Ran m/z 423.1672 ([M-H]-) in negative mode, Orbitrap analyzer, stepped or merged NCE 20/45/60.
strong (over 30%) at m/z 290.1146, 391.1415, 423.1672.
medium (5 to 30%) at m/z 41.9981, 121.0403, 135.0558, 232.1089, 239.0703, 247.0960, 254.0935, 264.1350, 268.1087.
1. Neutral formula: C22H24N4O5
2. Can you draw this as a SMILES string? COC(=O)C1CCN(C(=O)c2cn(C)c3c(=O)n(Cc4ccccc4)c(=O)[nH]c23)CC1
